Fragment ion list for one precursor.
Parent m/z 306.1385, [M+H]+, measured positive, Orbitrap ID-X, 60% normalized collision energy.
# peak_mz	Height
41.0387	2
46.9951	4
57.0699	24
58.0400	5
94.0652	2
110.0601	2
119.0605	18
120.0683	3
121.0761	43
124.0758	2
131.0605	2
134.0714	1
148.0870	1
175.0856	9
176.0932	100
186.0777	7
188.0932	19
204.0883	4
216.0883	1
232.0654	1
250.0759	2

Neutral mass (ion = [M+H]+): 306.1385 - 1.0073 = 305.1312 Da.
15 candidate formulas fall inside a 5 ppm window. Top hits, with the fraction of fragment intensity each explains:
C14H19N5OS +0.6 ppm, 100%
C11H20FN5O2S -3.1 ppm, 43%
C9H14F3N9 -3.9 ppm, 83%
In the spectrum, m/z 204.0883 is attributed to C9H10N5O+ from C14H19N5OS, which C9H14F3N9 cannot reproduce.
Fragments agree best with C14H19N5OS, which has 8 rings plus double bonds and a +0.6 ppm error.
Peak-by-peak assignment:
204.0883 C9H10N5O+, loss of C5H10S
188.0932 C9H10N5+, loss of C5H10OS
186.0777 C9H8N5+, loss of C5H12OS
176.0932 C8H10N5+, loss of C6H10OS
57.0699 C4H9+, loss of C10H11N5OS; butyl cation
46.9951 CH3S+, loss of C13H17N5O
So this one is 2-(tert-butylsulfanyl)-N-[5-(6-methylpyridin-2-yl)-4H-1,2,4-triazol-3-yl]acetamide, C14H19N5OS, with SMILES S(CC(=O)Nc1n[nH]c(-c2cccc(C)n2)n1)C(C)(C)C.
